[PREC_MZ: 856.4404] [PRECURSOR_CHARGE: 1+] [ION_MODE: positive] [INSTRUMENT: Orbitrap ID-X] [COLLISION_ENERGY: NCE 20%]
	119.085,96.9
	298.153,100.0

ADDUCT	[M+H]+
FORMULA	C46H52BF2N11O3
SMILES	c12c(C)cc(C)n1[B-](F)(F)[N+]1=C(CCC(=O)NCCN3CCN(CC=CC(=O)N4CCCC(n5nc(-c6ccc(Oc7ccccc7)cc6)c6c(N)ncnc65)C4)CC3)C=CC1=C2
